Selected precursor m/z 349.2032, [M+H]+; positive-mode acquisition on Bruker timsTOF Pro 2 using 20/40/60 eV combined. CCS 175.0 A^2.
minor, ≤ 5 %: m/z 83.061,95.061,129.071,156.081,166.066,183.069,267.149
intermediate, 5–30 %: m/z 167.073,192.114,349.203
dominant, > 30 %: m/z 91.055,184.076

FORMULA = C21H24N4O
GROUPS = amide; benzene ring; piperidine; pyrazole
SMILES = Cc1cnn(C2CCCN(C(=O)c3cccn3Cc3ccccc3)C2)c1
NAME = 1-(1-benzyl-1H-pyrrole-2-carbonyl)-3-(4-methyl-1H-pyrazol-1-yl)piperidine
